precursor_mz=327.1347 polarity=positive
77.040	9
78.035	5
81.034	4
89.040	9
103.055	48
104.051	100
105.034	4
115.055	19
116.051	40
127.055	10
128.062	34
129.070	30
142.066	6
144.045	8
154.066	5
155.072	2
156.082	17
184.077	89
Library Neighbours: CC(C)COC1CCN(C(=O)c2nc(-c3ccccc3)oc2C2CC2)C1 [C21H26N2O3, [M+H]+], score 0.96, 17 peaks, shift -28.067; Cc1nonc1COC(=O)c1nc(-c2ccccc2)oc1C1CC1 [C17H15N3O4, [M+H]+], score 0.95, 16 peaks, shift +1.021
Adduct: [M+H]+
Neutral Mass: 326.1267
Formula: C18H18N2O4
Diagnostic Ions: 77.040 = phenyl
Rdbe: 11
Smiles: O=C(O)C1CCCN1C(=O)c1nc(-c2ccccc2)oc1C1CC1
Instrument: Bruker timsTOF Pro 2
Collision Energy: 60 eV
Ccs: 177.7
